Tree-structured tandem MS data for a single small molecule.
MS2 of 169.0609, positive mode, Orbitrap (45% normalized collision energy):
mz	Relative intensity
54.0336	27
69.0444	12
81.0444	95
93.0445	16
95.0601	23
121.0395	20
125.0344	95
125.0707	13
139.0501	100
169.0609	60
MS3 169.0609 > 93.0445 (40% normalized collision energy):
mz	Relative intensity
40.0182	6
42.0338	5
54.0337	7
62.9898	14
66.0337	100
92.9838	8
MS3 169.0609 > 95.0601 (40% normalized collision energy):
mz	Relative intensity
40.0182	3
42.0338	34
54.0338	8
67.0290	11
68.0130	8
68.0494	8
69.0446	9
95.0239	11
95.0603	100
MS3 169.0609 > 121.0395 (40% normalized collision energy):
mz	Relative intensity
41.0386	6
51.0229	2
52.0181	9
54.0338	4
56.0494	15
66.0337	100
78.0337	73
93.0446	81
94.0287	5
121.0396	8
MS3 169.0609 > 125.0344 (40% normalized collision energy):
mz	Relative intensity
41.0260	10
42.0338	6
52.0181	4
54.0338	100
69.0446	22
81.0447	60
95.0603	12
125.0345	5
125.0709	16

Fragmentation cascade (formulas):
C7H9N2O3+ -(C2H4O3)-> C5H5N2+
C7H9N2O3+ -(C2H2O3)-> C5H7N2+
C7H9N2O3+ -(CH4O2)-> C6H5N2O+
C7H9N2O3+ -(C2H4O)-> C5H5N2O2+
1. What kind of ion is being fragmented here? [M+H]+
2. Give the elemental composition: C7H8N2O3
3. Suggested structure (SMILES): O=C(O)c1cnc2n1CCOC2
